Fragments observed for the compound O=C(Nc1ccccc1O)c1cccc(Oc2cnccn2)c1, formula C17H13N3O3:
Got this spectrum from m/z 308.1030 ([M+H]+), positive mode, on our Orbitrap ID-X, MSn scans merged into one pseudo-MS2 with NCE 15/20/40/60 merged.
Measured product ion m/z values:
less abundant (5-30%): m/z 52.018, 65.038 [C5H5+], 75.023 [C6H3+], 79.029 [C4H3N2+], 89.039 [C7H5+], 97.040 [C4H5N2O+], 116.049, 142.053 [C9H6N2+], 143.060 [C9H7N2+], 189.066
abundant (>30%): m/z 171.055 [C10H7N2O+], 199.050 [C11H7N2O2+]
